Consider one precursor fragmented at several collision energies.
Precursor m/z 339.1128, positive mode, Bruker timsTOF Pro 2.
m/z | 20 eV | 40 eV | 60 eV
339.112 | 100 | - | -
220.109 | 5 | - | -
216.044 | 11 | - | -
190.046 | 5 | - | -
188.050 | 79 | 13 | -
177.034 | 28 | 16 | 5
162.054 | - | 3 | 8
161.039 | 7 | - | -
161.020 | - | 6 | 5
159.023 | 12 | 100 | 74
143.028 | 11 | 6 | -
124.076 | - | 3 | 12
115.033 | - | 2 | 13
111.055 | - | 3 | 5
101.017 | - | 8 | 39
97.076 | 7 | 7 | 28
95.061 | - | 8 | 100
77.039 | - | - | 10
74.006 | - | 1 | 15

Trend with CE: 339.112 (C14H19N4O4S+) dominant early, 95.061 (C5H7N2+) dominant late.
So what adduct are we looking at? [M+H]+. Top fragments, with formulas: 216.044 C7H10N3O3S+; 143.028 C5H7N2OS+; 124.076 C7H10NO+; 115.033 C4H7N2S+; 101.017 C3H5N2S+; 97.076 C5H9N2+; 95.061 C5H7N2+. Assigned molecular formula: C14H18N4O4S. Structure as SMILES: COc1cccc(NC(=O)CNS(=O)(=O)c2cn(C)c(C)n2)c1.
